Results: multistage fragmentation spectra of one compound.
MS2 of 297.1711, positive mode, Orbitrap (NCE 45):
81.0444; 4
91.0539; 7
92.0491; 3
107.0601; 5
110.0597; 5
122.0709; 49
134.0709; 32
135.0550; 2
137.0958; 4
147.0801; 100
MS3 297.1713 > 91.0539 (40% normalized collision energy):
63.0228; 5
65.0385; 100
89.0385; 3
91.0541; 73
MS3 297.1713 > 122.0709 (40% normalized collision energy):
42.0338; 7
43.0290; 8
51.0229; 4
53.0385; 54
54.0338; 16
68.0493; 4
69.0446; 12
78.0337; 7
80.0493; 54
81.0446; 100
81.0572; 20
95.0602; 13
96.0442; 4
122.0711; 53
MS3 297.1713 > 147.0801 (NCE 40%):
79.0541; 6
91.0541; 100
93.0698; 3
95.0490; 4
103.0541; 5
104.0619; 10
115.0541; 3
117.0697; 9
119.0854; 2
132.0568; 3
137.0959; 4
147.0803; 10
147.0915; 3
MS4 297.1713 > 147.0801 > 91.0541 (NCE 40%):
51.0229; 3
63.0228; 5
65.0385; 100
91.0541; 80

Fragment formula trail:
C17H21N4O+ -(C11H13NO)-> C6H8N3+
C17H21N4O+ -(C7H10N4)-> C10H11O+ -(C3H4O)-> C7H7+
Q: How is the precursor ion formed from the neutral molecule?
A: [M+H]+
Q: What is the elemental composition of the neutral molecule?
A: C17H20N4O
Q: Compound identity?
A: 6-[4-(propan-2-yl)benzoyl]-5H,6H,7H,8H-pyrido[4,3-d]pyrimidin-2-amine
Q: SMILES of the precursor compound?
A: CC(C)c1ccc(C(=O)N2CCc3nc(N)ncc3C2)cc1
